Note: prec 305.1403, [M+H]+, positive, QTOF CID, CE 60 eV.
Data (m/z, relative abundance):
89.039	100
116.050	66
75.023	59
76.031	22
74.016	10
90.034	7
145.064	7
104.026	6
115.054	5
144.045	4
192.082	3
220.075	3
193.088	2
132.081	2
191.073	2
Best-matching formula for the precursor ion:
C18H17N4O+
Label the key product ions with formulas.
145.064 C10H9O+, 116.050 C8H6N+, 115.054 C9H7+, 90.034 C6H4N+, 89.039 C7H5+, 76.031 C6H4+, 75.023 C6H3+, 74.016 C6H2+
Give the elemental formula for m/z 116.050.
C8H6N+
Assign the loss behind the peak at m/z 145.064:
C8H8N4
Anyone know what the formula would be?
C18H16N4O
Key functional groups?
amide, benzene ring
Name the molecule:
4-methyl-1-[3-(1H-1,2,3-triazol-1-yl)benzoyl]-2,3-dihydro-1H-indole
Deduced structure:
Cc1cccc2c1CCN2C(=O)c1cccc(-n2ccnn2)c1
